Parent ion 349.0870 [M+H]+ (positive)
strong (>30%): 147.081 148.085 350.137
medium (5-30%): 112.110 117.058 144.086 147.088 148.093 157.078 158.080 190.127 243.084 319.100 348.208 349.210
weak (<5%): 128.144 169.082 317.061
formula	C16H16N2O5S
precursor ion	C16H17N2O5S+
fragments	117.058 C8H7N+
smiles	Cc1occc1C(=O)NC1CCN(c2sccc2C(=O)OC)C1=O
name	methyl 2-[3-(2-methylfuran-3-amido)-2-oxopyrrolidin-1-yl]thiophene-3-carboxylate
instrument	Bruker timsTOF Pro 2
collision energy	20 eV
ccs	253.8
